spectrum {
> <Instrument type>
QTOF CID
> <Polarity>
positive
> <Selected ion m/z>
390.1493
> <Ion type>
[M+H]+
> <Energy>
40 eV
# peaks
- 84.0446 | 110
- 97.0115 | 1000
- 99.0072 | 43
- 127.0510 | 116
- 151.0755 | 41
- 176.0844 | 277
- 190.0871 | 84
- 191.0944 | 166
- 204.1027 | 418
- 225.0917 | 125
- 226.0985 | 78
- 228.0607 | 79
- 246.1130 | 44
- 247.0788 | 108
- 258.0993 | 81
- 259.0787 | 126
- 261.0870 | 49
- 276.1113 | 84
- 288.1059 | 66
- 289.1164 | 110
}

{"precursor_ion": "C19H24N3O4S+", "fragments": "204.1027 C12H14NO2+; 191.0944 C11H13NO2+; 97.0115 C5H5S+", "formula": "C19H23N3O4S", "smiles": "COc1cc2c(cc1OC)C(c1cccs1)N(CCC(=O)NC(N)=O)CC2"}
